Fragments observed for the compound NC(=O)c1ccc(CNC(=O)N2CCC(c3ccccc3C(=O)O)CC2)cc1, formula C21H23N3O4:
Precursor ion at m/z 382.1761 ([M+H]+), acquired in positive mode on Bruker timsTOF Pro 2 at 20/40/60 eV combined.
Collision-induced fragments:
m/z        rel_int
=====================
91.0552    25
106.0662   160
115.0549   80
117.0707   313
127.0550   50
128.0629   295
131.0864   28
134.0611   60
141.0708   29
143.0864   641
145.0659   26
145.1019   36
153.0704   42
159.0810   32
170.0973   138
171.0829   108
188.1077   999
206.1186   710
232.0975   204
382.1775   223
